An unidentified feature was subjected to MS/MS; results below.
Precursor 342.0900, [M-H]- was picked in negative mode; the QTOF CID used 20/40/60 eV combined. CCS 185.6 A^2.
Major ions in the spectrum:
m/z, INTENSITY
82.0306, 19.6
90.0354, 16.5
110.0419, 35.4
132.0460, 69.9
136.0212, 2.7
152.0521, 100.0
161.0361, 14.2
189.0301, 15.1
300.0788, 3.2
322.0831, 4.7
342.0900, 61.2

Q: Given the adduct [M-H]-, what is the neutral mass? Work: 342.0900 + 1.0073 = 343.0973 Da.
Of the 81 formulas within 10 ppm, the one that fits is C17H14FN3O4 (+1.3 ppm, RDBE 12).
My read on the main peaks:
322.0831 C17H12N3O4-, loss of hydrogen fluoride (FH)
189.0301 C9H5N2O3-, loss of C8H8FNO
161.0361 C8H5N2O2-, loss of C9H8FNO2
152.0521 C8H7FNO-, loss of C9H6N2O3
132.0460 C8H6NO-, loss of C9H7FN2O3
110.0419 C6H5FN-, loss of C11H8N2O4
90.0354 C6H4N-, loss of C11H9FN2O4
Structural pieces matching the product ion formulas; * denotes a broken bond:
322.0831 *c1ccc(NC(C)=O)cc1C(=O)Nc1ccc2c(c1)oc(=O)n2C
189.0301 *C(=O)Nc1ccc2c(c1)oc(=O)n2C
161.0361 *Nc1ccc2c(c1)oc(=O)n2C
152.0521 *c1cc(NC(C)=O)ccc1F
Our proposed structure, CC(=O)Nc1ccc(F)c(C(=O)Nc2ccc3c(c2)oc(=O)n3C)c1, matches the formula C17H14FN3O4.
